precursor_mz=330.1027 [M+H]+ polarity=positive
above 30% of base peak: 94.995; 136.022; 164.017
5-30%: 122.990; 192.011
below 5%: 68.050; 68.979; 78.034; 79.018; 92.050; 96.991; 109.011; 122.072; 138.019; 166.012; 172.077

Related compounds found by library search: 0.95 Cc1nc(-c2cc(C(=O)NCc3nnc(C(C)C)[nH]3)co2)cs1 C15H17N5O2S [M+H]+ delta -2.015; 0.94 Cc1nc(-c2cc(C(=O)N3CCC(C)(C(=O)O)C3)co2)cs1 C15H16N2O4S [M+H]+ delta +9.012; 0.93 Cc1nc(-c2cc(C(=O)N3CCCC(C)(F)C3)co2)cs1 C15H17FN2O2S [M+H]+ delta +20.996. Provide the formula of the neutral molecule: C15H15N5O2S. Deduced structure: Cc1nc(-c2cc(C(=O)NCc3nc(C4CC4)n[nH]3)co2)cs1. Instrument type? Bruker timsTOF Pro 2. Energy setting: 60 eV. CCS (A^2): 185.7.
